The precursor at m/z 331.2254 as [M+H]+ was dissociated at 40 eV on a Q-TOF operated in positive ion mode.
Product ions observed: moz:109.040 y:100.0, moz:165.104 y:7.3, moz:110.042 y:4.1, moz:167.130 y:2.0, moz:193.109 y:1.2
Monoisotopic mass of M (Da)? 330.2168. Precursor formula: C17H27N6O+. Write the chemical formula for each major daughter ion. 165.104 C9H13N2O+; 109.040 C5H5N2O+. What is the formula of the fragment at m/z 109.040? C5H5N2O+. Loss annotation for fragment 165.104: C8H14N4. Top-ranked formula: C17H26N6O. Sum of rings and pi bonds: 8. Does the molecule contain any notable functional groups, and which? amide, piperidine, pyrazole. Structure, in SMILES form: Cc1nc(C2CCCCN2C(=O)c2cn(C(C)(C)C)nc2C)n[nH]1.
